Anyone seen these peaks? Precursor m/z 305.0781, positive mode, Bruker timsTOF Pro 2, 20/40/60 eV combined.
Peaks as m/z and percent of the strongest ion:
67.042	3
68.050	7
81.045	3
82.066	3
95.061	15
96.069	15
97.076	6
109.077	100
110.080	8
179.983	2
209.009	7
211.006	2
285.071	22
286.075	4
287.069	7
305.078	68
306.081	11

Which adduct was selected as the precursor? [M+H]+. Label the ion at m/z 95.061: C5H7N2+. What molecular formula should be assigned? C12H12ClF3N4. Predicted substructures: pyridine; imidazole; trifluoromethyl; aryl chloride. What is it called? 3-chloro-N-[2-(1-methyl-1H-imidazol-5-yl)ethyl]-5-(trifluoromethyl)pyridin-2-amine. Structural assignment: Cn1cncc1CCNc1ncc(C(F)(F)F)cc1Cl.
